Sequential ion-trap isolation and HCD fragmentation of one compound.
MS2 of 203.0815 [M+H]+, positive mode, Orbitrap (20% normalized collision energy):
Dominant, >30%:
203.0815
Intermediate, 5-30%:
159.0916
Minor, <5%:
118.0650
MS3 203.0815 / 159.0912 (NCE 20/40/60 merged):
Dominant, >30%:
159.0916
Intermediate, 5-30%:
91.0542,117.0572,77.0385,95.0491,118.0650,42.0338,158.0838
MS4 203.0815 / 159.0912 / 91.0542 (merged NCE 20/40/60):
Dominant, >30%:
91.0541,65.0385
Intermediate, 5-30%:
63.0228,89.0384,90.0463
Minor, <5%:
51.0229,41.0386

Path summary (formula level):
C11H11N2O2+, minus CO2 gives C10H11N2+
Question: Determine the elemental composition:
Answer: C11H10N2O2
Question: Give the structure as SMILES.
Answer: Cc1ccnn1-c1ccc(C(=O)O)cc1
Question: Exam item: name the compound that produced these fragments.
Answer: 4-(5-methyl-1H-pyrazol-1-yl)benzoic acid
